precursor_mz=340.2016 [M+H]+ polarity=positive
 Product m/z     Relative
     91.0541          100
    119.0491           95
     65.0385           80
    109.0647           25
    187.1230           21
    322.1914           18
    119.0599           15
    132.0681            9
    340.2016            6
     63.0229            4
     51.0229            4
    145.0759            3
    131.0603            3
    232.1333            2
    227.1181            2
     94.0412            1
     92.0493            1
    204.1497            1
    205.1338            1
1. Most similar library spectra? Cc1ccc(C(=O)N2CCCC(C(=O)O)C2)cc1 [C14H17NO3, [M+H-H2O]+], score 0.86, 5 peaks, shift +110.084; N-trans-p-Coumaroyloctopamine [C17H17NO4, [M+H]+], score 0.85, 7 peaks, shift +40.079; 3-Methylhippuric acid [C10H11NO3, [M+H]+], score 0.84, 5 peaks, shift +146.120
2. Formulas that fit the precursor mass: C12H29N5O4S (+0.9 ppm), C20H25N3O2 (-1.0 ppm), C13H22FN9O (+3.5 ppm); 14 CHNOPSFCl formulas within 5 ppm
3. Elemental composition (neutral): C20H25N3O2
4. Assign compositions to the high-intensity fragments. 322.1914 C20H24N3O+, 187.1230 C12H15N2+, 132.0681 C8H8N2+, 119.0599 C7H7N2+, 119.0491 C8H7O+, 91.0541 C7H7+, 65.0385 C5H5+, 63.0229 C5H3+
5. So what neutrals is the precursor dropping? H2O (water) to 322.1914
6. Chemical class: Benzenoids > Benzene and substituted derivatives > Anilides
7. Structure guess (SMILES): C(CCCC(=O)Nc1ccccc1N)CNC(=O)c1ccc(C)cc1
8. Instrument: Orbitrap ID-X, MSn scans merged into one pseudo-MS2
9. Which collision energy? NCE 20/30/40/60 merged
